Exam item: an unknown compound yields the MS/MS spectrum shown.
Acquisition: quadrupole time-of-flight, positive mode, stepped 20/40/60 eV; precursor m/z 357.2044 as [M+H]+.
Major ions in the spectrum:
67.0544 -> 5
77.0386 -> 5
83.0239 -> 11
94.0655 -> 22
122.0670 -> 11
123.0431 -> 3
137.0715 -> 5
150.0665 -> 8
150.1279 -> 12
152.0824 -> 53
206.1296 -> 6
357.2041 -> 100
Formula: C18H24N6O2
Smiles: CCCc1nc(-c2noc(C3CCc4nnn(CC(C)C)c4C3)n2)co1
